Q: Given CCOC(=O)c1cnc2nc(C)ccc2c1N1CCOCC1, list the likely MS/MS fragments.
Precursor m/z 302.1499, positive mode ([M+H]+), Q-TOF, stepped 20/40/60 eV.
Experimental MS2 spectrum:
m/z 144.069 → 10 (C9H8N2+) | 145.077 → 10 (C9H9N2+) | 158.085 → 9 (C10H10N2+) | 159.087 → 11 | 186.103 → 19 (C11H12N3+) | 230.130 → 41 (C13H16N3O+) | 274.119 → 10 (C14H16N3O3+) | 302.151 → 100 (C16H20N3O3+)
Ion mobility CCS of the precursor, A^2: 169.0
